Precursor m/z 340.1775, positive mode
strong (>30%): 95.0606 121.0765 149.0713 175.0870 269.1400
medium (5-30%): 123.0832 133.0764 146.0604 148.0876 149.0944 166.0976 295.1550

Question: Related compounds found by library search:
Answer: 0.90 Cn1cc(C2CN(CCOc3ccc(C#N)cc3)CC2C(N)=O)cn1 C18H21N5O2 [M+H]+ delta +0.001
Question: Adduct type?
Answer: [M+H]+
Question: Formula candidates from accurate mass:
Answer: C9H23FN9O2P (+1.7 ppm), C18H21N5O2 (+2.1 ppm), C12H23F2N5O4 (-4.7 ppm), C15H25N5O2S (-7.9 ppm); 33 CHNOPSFCl formulas within 10 ppm
Question: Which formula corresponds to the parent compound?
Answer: C18H21N5O2
Question: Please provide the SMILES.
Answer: Cn1cc(C2CN(CCOc3cccc(C#N)c3)CC2C(N)=O)cn1
Question: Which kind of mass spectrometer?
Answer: Bruker timsTOF Pro 2
Question: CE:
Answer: 40 eV
Question: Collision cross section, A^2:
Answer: 190.1
